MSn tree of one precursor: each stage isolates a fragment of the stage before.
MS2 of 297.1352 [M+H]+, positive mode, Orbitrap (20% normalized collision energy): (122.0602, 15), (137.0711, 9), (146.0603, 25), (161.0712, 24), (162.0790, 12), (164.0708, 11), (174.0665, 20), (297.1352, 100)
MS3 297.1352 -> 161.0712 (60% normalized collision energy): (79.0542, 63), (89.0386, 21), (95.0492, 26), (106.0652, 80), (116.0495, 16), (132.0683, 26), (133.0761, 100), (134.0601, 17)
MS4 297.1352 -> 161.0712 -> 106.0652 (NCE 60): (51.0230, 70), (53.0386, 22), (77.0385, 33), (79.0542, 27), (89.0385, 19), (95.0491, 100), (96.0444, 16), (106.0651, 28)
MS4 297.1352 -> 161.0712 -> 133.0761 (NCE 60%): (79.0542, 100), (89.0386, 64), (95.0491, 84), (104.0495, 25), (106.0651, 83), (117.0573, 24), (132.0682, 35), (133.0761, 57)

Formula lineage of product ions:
C16H17N4O2+ -(C7H8N2O)-> C9H9N2O+ -(C2HNO)-> C7H8N+
C16H17N4O2+ -(C7H8N2O)-> C9H9N2O+ -(CO)-> C8H9N2+
FORMULA	C16H16N4O2
SMILES	Cc1cc(N=Nc2ccc3c(c2)CCC(=O)N3)c(N)cc1O
